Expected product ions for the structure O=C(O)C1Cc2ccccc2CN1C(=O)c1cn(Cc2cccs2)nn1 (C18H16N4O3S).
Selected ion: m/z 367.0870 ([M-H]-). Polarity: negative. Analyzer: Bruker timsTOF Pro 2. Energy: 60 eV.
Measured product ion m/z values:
Ion m/z|height
82.9961|100
158.0615|65
96.0088|41
130.0664|24
200.0689|14
200.0752|12
65.9988|11
156.0444|10
CCS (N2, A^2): 188.0
